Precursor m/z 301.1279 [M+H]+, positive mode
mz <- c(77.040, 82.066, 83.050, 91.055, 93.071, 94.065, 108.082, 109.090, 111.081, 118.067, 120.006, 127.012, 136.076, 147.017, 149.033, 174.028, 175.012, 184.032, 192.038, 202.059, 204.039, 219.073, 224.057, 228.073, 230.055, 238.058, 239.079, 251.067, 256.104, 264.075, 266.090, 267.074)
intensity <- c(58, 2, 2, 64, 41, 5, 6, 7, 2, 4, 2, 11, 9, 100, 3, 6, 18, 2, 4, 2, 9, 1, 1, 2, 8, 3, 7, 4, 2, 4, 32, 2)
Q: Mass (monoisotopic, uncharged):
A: 300.1198
Q: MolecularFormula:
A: C13H15F3N4O
Q: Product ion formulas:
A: 266.090 C13H11F3N3+, 204.039 C7H5F3N3O+, 175.012 C6H2F3N2O+, 147.017 C5H2F3N2+, 136.076 C8H10NO+
Q: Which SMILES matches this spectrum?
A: NC1CC(NC(=O)c2cc(C(F)(F)F)ncn2)C12CCC2
Q: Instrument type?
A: Bruker timsTOF Pro 2
Q: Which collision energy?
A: 40 eV
Q: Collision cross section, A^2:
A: 171.0
